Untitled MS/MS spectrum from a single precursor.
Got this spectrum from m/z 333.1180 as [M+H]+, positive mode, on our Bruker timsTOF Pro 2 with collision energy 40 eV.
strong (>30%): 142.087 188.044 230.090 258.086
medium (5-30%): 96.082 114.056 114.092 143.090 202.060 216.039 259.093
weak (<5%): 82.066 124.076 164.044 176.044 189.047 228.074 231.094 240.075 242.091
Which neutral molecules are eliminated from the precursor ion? C2H5NO2 (glycine) to 258.086. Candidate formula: C13H15F3N4O3. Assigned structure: C(=O)(O)CN1CCCCC(Nc2ccc(C(F)(F)F)nn2)C1=O.
